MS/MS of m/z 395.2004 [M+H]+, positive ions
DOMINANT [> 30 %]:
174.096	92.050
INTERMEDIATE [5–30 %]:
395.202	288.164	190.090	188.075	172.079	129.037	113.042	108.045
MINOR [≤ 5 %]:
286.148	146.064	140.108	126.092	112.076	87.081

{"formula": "C20H30N2O4S", "fragments": "172.079 C8H14NOS+, 108.045 C6H6NO+, 92.050 C6H6N+", "rdbe": "7", "groups": "amide; alcohol; benzene ring; morpholine", "name": "4-[2-(hydroxymethyl)-2-methylbutanoyl]-9-(phenylimino)-1-oxa-9lambda6-thia-4-azaspiro[5.5]undecan-9-one", "smiles": "CCC(C)(CO)C(=O)N1CCOC2(CCS(=O)(=Nc3ccccc3)CC2)C1", "instrument": "Bruker timsTOF Pro 2", "collision_energy": "40 eV", "ccs": "195.1"}
